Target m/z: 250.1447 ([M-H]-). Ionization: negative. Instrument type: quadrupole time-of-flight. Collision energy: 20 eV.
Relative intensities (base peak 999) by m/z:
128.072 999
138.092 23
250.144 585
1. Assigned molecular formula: C14H21NO3
2. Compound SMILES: C1(NC(=O)CC2=CCCCC2)CCCC1C(=O)O
